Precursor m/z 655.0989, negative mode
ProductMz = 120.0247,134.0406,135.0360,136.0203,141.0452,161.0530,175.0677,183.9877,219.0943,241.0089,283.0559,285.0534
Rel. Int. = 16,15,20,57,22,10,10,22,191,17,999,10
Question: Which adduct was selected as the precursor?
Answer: [2M-H]-
Question: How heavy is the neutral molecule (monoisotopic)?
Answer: 328.0529
Question: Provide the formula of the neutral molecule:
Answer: C13H13FN2O5S
Question: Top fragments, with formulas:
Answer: 283.0559 C12H12FN2O3S-
Question: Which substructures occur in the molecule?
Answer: carboxylic acid, nitrile, sulfonamide, benzene ring, morpholine, aryl fluoride
Question: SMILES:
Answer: N#Cc1ccc(S(=O)(=O)N2CCOCC2CC(=O)O)cc1F
Question: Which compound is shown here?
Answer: 2-[4-(4-cyano-3-fluorobenzenesulfonyl)morpholin-3-yl]acetic acid
Question: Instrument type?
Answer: Bruker timsTOF Pro 2
Question: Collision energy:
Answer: 60 eV
Question: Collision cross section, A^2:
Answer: 227.2
